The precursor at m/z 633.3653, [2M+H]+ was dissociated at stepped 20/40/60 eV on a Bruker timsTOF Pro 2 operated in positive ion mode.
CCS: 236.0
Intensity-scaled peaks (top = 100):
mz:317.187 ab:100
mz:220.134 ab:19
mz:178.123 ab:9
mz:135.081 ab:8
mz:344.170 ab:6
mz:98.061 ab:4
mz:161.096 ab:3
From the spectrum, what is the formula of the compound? C18H24N2O3. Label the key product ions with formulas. 317.187 C18H25N2O3+; 220.134 C13H18NO2+; 178.123 C11H16NO+; 135.081 C9H11O+; 98.061 C5H8NO+. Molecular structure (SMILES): COc1ccc2c(c1)N(C(=O)CC1CCCC(=O)N1)CCCC2.
